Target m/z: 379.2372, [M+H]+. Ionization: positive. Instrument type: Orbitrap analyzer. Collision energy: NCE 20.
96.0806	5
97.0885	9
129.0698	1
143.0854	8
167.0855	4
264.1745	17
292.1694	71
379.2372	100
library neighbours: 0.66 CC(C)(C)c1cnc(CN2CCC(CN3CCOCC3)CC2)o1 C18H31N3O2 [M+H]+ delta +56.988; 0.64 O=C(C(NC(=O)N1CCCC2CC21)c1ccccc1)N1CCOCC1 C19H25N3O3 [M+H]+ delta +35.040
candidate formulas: C21H34ClF3 (-0.5 ppm), C16H31F5N2O2 (-1.7 ppm), C24H30N2O2 (-2.1 ppm), C11H29F3N8O3 (-4.1 ppm), C19H33F3N2S (-4.6 ppm); 19 CHNOPSFCl formulas within 5 ppm
formula: C24H30N2O2
groups: lactam; tertiary amine; benzene ring; morpholine
smiles: CCN1CC(CCN2CCOCC2)C(c2ccccc2)(c2ccccc2)C1=O
name: doxapram
